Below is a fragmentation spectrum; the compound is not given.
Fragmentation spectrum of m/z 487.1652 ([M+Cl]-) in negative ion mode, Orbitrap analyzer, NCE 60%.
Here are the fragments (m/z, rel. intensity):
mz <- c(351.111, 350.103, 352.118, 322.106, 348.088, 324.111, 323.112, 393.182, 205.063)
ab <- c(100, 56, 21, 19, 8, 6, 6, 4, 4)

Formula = C26H24N6O2
Smiles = CC(C)NC(=O)COc1cccc(-c2nc(Nc3ccc4[nH]ncc4c3)c3ccccc3n2)c1
